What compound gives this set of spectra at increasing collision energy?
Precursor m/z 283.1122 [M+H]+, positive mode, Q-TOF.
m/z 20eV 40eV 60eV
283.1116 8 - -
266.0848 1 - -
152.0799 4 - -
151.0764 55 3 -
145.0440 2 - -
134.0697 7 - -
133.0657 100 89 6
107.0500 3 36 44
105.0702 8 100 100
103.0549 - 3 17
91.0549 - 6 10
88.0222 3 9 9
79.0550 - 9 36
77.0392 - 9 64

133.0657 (C9H9O+) rules the low-energy spectrum, and 105.0702 (C8H9+) rules the high-energy one.
fragments	151.0764 C9H11O2+; 133.0657 C9H9O+; 107.0500 C7H7O+; 105.0702 C8H9+; 103.0549 C8H7+; 91.0549 C7H7+; 79.0550 C6H7+; 77.0392 C6H5+
formula	C13H18N2O3S
smiles	O=C(NCc1ccccc1OCCO)C1CSCN1
name	N-{[2-(2-hydroxyethoxy)phenyl]methyl}-1,3-thiazolidine-4-carboxamide
